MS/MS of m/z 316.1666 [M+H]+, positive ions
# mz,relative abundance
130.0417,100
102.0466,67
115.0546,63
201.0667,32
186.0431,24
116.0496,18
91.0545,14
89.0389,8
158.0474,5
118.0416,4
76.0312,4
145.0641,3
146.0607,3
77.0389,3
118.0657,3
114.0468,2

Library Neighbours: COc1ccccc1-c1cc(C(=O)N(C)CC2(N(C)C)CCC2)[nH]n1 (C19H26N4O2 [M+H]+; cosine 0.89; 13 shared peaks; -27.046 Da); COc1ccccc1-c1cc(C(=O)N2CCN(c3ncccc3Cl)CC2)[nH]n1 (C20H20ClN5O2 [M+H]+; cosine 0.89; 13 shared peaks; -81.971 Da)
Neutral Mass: 315.1583
Formula: C17H21N3O3
Precursor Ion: C17H22N3O3+
Diagnostic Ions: 77.0389 = phenyl
Smiles: COc1ccccc1-c1cc(C(=O)N(C)CC2(CO)CC2)[nH]n1
Instrument: Bruker timsTOF Pro 2
Collision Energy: 60 eV
Ccs: 177.5
